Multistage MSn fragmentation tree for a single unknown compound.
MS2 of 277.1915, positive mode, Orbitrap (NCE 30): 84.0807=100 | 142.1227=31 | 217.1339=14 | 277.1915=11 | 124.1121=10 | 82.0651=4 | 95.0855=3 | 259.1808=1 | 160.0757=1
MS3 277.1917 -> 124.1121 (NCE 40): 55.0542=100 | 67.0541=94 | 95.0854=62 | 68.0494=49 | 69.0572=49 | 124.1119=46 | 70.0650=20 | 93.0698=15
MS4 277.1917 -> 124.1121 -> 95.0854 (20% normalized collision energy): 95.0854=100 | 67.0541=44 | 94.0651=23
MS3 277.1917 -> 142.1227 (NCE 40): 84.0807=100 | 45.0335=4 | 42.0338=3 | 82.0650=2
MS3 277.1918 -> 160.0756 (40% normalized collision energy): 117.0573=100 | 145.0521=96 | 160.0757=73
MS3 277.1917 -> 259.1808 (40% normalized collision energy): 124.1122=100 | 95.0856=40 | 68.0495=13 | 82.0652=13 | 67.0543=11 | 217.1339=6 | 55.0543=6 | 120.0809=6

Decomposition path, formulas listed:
C16H25N2O2+ -(C8H11NO2)-> C8H14N+ -(CH3N)-> C7H11+
C16H25N2O2+ -(C8H9NO)-> C8H16NO+
C16H25N2O2+ -(C6H15NO)-> C10H10NO+
C16H25N2O2+ -(H2O)-> C16H23N2O+
1. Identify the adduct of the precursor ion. [M+H]+
2. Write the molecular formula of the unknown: C16H24N2O2
3. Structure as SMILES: Cc1ccccc1NC(=O)CN1CCCC1CC(C)O
